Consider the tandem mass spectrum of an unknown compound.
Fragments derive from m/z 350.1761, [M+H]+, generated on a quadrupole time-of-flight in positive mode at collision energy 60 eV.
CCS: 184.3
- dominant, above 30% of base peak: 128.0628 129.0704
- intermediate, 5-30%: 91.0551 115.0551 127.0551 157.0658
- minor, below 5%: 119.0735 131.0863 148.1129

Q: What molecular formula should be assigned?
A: C22H23NO3
Q: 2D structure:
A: CCC(CNC(=O)C1C2Cc3ccccc3C21)(C(=O)O)c1ccccc1
